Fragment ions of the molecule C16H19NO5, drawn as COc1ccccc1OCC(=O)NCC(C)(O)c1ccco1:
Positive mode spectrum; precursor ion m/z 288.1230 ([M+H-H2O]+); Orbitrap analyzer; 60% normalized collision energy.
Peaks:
Abundant (>30%):
122.036 [C7H6O2+]
Less abundant (5-30%):
79.054 [C6H7+],91.054 [C7H7+],94.065 [C6H8N+],95.049 [C6H7O+],108.080 [C7H10N+],121.028 [C7H5O2+],136.075 [C8H10NO+]
